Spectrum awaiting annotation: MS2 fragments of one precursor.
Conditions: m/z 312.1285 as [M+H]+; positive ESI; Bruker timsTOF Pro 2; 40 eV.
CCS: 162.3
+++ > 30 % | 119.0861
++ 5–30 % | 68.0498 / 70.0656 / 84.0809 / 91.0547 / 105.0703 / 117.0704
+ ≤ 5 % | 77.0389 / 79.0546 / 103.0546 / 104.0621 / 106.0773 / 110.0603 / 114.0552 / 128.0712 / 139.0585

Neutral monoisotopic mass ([M+H]+): 312.1285 - 1.0073 = 311.1212 Da
Considering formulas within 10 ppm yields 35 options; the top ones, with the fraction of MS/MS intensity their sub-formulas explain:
C12H17N5O5 -5.6 ppm, 100%
C13H15F2N5O2 +5.9 ppm, 99%
C15H21NO4S +6.7 ppm, 100%
While C15H21NO4S and C12H17N5O5 explain an equal share of the peaks, the assignment goes to C15H21NO4S (+6.7 ppm, RDBE 6).
Diagnostic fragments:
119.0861 C9H11+, loss of C6H11NO4S
117.0704 C9H9+, loss of C6H13NO4S
84.0809 C5H10N+, loss of C10H12O4S
70.0656 C4H8N+, loss of C11H14O4S
68.0498 C4H6N+, loss of C11H16O4S
Cleaved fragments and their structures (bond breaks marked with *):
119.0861 *c1c(C)cc(C)cc1C
117.0704 *c1c(C)cc(C)cc1C
84.0809 *CCN(*)C1CC1
70.0656 *CN(*)C1CC1
Formula C15H21NO4S - structure OC(=O)CCN(C1CC1)S(=O)(=O)c1c(C)cc(C)cc1C.
